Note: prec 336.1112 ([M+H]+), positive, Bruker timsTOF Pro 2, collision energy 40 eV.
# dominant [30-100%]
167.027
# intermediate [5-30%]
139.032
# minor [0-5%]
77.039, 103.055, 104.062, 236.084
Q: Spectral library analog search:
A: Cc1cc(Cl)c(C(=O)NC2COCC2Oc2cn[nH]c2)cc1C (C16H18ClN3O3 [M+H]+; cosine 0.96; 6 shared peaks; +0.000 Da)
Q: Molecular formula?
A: C16H18ClN3O3
Q: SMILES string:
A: Cc1ccc(C(=O)NC2COCC2Oc2cn[nH]c2)c(Cl)c1C
